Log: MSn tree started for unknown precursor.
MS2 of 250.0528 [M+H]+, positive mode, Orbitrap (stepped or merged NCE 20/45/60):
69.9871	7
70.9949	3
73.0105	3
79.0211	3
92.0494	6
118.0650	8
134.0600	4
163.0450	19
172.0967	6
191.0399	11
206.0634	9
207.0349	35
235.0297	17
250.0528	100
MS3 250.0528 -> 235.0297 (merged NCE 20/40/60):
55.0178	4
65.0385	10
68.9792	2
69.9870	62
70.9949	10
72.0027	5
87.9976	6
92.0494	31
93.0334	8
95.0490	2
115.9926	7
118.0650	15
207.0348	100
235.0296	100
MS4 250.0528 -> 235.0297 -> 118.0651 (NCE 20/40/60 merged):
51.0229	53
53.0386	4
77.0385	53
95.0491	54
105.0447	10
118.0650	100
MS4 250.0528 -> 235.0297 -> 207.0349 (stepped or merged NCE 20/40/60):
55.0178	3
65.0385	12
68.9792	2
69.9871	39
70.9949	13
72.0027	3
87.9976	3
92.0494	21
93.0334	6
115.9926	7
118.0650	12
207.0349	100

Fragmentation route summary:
C12H12NO3S+ -(CH3)-> C11H9NO3S+ -(CO)-> C10H9NO2S+
formula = C12H11NO3S
smiles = COc1ccc(-c2nc(C)c(C(=O)O)s2)cc1
